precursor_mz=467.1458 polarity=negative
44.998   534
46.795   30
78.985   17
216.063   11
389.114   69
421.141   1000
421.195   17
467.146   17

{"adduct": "[M+HCOO]-", "neutral_mass": "422.1487", "candidate_formulas": "C22H28FO3PS (-1.1 ppm), C18H28ClF5OS (+1.5 ppm), C19H19ClN10 (-1.6 ppm), C18H25F3N2O4S (-2.6 ppm), C13H31N2O9PS (-2.8 ppm); 99 CHNOPSFCl formulas within 5 ppm", "formula": "C18H25F3N2O4S", "precursor_ion": "C19H26F3N2O6S-", "fragments": "421.141 C18H24F3N2O4S-; 389.114 C17H20F3N2O3S-", "rdbe": "6", "smiles": "COC1(CNC(=O)CCc2ccc(C(F)(F)F)cc2)CCN(S(C)(=O)=O)CC1", "instrument": "Orbitrap ID-X", "collision_energy": "20% (normalized)"}
